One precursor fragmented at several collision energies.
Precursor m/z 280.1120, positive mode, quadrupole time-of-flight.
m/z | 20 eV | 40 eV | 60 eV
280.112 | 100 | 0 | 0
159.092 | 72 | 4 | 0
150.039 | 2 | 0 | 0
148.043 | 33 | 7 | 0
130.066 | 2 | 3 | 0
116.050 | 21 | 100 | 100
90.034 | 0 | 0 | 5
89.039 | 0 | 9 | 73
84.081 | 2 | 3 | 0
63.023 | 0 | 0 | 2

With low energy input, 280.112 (C13H18N3O2S+) is the prominent product ion; with high energy input, 116.050 (C8H6N+) is.
ADDUCT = [M+H]+
FRAGMENTS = 159.092 C10H11N2+; 148.043 C5H10NO2S+; 116.050 C8H6N+; 89.039 C7H5+
FORMULA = C13H17N3O2S
SMILES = N#Cc1cccc(CNCCN2CCCS2(=O)=O)c1
